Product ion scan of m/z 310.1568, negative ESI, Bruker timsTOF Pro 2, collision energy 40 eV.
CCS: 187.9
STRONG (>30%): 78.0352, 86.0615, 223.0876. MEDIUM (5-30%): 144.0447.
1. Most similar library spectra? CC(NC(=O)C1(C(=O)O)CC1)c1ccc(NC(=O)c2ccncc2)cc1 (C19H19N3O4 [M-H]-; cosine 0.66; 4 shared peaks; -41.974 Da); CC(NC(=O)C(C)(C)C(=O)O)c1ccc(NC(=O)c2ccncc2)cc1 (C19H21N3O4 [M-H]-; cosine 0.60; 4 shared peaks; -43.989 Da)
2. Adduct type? [M-H]-
3. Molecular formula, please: C18H21N3O2
4. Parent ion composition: C18H20N3O2-
5. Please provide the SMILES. CC(C)C(=O)NC(C)c1ccc(NC(=O)c2ccncc2)cc1
